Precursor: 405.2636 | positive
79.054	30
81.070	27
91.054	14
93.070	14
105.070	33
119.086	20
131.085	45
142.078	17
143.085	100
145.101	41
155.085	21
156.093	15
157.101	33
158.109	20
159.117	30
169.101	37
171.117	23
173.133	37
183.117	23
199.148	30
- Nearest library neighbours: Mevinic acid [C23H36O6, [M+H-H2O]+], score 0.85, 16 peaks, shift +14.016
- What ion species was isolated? [M+H]+
- Monoisotopic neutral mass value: 404.2563
- Provide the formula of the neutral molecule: C24H36O5
- Is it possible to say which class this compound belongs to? Organoheterocyclic compounds > Lactones > Delta valerolactones
- Predicted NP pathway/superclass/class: Polyketides; Cyclic polyketides; Monacolins and Monacolin derivatives
- Which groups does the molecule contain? ester, lactone, alcohol
- Top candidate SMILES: CCC(C)C(=O)OC1CC(C)C=C2C=CC(C)C(CCC3CC(O)CC(=O)O3)C21
- What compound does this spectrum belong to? lovastatin
- Taxa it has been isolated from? Aspergillus terreus, Monascus ruber, Monascus purpureus, Monascus pilosus and 1 more
- Instrument: Orbitrap ID-X
- Collision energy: NCE 60%
